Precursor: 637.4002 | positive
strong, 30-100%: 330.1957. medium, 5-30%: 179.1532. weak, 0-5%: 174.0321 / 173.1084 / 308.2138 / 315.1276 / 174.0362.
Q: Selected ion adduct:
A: [2M+Na]+
Q: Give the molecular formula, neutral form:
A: C17H26FN3O
Q: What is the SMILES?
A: CCCN1CCC(N(C)C(=O)NCc2ccccc2F)CC1
Q: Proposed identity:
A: 1-[(2-fluorophenyl)methyl]-3-methyl-3-(1-propylpiperidin-4-yl)urea
Q: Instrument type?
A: Bruker timsTOF Pro 2
Q: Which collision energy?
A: 20/40/60 eV combined
Q: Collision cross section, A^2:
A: 246.7
